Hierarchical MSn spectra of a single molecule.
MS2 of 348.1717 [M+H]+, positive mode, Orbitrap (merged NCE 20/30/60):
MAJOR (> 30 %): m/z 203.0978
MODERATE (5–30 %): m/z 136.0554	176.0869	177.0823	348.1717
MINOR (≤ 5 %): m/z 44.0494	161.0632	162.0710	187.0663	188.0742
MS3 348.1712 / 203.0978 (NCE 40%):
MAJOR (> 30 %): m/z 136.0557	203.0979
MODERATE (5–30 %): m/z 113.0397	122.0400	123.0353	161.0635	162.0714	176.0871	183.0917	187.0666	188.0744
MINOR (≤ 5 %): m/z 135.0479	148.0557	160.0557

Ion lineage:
C18H23FN3O3+, minus C6H11NO3 gives C12H12FN2+
FORMULA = C18H22FN3O3
SMILES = Cc1c(C(C)NC(=O)C2(O)CCOCC2)cnn1-c1ccc(F)cc1
